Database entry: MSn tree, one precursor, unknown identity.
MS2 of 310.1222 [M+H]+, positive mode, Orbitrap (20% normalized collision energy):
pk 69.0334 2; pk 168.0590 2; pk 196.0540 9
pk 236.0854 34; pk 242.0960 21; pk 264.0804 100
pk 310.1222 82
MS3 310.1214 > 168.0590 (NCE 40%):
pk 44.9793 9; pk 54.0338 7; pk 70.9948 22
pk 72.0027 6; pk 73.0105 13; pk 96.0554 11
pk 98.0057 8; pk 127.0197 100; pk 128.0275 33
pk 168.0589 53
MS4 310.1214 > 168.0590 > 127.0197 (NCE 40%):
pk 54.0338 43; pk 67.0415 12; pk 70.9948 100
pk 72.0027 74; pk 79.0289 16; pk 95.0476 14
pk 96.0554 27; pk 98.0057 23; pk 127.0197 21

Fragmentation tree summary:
C14H20N3O3S+ -(C7H10O3)-> C7H10N3S+ -(C3H5)-> C4H5N3S+
1. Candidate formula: C14H19N3O3S
2. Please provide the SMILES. CCOC(=O)C(CC)Sc1ccc(NC(=O)C2CC2)nn1
